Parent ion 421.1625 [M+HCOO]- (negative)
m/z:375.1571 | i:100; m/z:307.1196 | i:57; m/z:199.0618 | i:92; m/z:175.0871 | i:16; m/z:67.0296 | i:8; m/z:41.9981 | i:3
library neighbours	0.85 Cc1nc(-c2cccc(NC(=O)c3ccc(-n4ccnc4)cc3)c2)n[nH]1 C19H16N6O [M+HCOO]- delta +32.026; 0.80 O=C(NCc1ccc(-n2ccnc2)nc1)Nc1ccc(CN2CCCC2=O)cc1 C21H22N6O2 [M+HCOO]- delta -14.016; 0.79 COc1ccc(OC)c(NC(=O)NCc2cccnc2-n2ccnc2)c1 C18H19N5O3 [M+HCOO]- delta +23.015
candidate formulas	C20H20N6O2 (-1.3 ppm), C22H23F3O2 (-1.9 ppm), C15H23F3N6S (-3.7 ppm), C16H28ClF3O4 (+3.9 ppm), C17H26F6S (-4.4 ppm); 53 CHNOPSFCl formulas within 5 ppm
formula	C20H20N6O2
groups	amide, urea, benzene ring, pyridine, imidazole
smiles	O=C(NCc1cccnc1-n1ccnc1)Nc1cccc(C(=O)NC2CC2)c1
instrument	Orbitrap ID-X
collision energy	NCE 15
